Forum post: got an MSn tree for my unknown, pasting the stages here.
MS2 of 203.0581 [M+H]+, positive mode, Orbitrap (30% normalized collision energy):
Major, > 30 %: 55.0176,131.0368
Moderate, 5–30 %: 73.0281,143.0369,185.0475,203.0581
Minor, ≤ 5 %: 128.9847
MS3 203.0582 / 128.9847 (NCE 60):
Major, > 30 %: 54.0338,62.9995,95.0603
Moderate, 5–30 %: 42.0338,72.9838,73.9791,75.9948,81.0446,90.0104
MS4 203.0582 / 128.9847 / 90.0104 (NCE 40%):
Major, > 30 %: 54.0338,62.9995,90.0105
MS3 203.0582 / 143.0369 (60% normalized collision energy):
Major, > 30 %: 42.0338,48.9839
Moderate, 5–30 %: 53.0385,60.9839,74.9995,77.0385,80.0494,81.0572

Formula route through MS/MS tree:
C8H12ClN2O2+, minus C2H4O2 gives C6H8ClN2+
1. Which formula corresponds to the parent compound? C8H11ClN2O2
2. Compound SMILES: Cc1nn(CCC(=O)O)c(C)c1Cl
